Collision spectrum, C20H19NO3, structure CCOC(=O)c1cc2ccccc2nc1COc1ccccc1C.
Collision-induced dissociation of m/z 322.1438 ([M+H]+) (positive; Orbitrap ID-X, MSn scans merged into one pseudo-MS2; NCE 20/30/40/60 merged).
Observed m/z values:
strong (>30%): 130.0650 [C9H8N+] 143.0728 [C10H9N+] 158.0599 [C10H8NO+] 186.0549 [C11H8NO2+] 322.1434 [C20H20NO3+]
medium (5-30%): 77.0384 [C6H5+] 95.0490 [C6H7O+] 103.0541 [C8H7+] 115.0541 128.0494 [C9H6N+] 214.0861 [C13H12NO2+] 215.0941 [C13H13NO2+] 233.0835 [C16H11NO+] 261.0783 [C17H11NO2+] 276.1019 [C18H14NO2+] 294.1125 [C18H16NO3+]
weak (<5%): 129.0572 [C9H7N+] 142.0650 [C10H8N+] 204.0809 [C15H10N+]
